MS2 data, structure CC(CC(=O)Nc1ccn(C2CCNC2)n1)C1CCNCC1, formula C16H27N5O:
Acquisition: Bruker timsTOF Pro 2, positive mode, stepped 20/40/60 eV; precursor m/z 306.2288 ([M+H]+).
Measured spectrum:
**abundant (30-100%)** 153.114, 306.230
**less abundant (5-30%)** 136.113, 154.123
**low abundance (0-5%)** 70.066, 84.056, 288.219
CCS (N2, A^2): 167.1
